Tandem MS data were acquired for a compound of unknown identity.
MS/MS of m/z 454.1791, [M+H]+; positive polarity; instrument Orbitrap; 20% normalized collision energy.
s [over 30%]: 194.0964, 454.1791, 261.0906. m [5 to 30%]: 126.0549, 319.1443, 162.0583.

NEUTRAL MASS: 453.1722
PRECURSOR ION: C24H28N3O4S+
FRAGMENTS: 319.1443 C20H19N2O2+, 261.0906 C10H17N2O4S+, 194.0964 C14H12N+, 162.0583 C6H12NO2S+, 126.0549 C6H8NO2+
FORMULA: C24H27N3O4S
RDBE: 13
GROUPS: amide; lactam; sulfone; tertiary amine; benzene ring
SMILES: O=C(NCCN1CCS(=O)(=O)CC1)C1CC(=O)N(c2ccc3c(c2)Cc2ccccc2-3)C1
